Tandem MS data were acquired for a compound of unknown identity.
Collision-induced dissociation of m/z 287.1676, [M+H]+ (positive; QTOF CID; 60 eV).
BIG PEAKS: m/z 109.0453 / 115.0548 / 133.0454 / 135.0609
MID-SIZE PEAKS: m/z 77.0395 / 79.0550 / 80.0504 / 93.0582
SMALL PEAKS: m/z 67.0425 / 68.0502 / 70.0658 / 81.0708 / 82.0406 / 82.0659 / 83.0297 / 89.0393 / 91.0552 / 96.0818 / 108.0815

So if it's [M+H]+, the molecule itself is 287.1676 - 1.0073 = 286.1603 Da.
A 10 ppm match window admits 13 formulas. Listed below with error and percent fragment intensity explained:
C13H20F2N4O -0.7 ppm, 58%
C16H19FN4 +3.3 ppm, 100%
C11H22N6OS +9.6 ppm, 72%
Fragment-based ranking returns C16H19FN4; error = +3.3 ppm, RDBE = 9.
Explaining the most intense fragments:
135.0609 C9H8F+, loss of C7H12N4
133.0454 C9H6F+, loss of C7H14N4
115.0548 C9H7+, loss of C7H13FN4
109.0453 C7H6F+, loss of C9H14N4; fluorobenzyl
91.0552 C7H7+, loss of C9H13FN4; benzyl/tropylium
77.0395 C6H5+, loss of C10H15FN4; phenyl
Fragment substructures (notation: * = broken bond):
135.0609 *C1CCc2c(F)cccc21
133.0454 *C1CCc2c(F)cccc21
115.0548 *c1cccc2c1CCC2*
109.0453 *Cc1c(*)cccc1F
The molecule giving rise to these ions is Fc1cccc2c1CCC2n1cc(C2CCCNC2)nn1 (C16H19FN4).
